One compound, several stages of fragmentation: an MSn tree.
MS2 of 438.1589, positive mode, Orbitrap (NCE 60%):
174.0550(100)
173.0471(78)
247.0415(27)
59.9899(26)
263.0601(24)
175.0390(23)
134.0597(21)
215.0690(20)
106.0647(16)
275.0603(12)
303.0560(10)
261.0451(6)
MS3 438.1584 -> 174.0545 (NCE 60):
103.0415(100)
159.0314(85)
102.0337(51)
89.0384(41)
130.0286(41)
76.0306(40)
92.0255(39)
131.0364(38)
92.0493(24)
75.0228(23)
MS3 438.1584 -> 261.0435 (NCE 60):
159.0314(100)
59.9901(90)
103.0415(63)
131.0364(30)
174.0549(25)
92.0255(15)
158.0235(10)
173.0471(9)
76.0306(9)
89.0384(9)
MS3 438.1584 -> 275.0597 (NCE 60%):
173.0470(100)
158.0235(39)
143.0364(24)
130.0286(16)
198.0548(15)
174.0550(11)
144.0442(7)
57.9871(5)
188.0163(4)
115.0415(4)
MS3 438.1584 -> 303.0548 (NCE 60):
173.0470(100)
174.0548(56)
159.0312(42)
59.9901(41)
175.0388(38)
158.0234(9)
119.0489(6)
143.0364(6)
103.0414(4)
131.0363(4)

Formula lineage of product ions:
C22H24N5O3S+ -(C11H15NO)-> C11H9N4O2S+
C22H24N5O3S+ -(C10H13NO)-> C12H11N4O2S+
C22H24N5O3S+ -(C9H13N)-> C13H11N4O3S+
How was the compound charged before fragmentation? [M+H]+. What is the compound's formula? C22H23N5O3S. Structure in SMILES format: COc1cccc2cc(-c3nnc(SCC(=O)Nc4ccccc4C(C)C)n3N)oc12. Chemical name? 2-{[4-amino-5-(7-methoxy-1-benzofuran-2-yl)-4H-1,2,4-triazol-3-yl]sulfanyl}-N-[2-(propan-2-yl)phenyl]acetamide.
